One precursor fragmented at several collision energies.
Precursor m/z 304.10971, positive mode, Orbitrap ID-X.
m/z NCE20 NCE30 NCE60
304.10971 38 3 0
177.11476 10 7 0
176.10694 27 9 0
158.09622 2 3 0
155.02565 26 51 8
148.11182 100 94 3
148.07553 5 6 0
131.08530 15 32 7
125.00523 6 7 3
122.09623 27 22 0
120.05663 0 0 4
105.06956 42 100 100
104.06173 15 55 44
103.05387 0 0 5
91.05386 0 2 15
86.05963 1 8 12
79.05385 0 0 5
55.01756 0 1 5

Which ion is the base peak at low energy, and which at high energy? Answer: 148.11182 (C10H14N+) and 105.06956 (C8H9+), respectively.
How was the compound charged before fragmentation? [M+H]+. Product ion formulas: 176.10694 C11H14NO+; 155.02565 C8H8ClO+; 148.11182 C10H14N+; 122.09623 C8H12N+; 105.06956 C8H9+; 104.06173 C8H8+; 91.05386 C7H7+; 86.05963 C4H8NO+. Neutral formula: C17H18ClNO2. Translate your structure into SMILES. CC(Oc1ccccc1Cl)C(=O)NCCc1ccccc1.
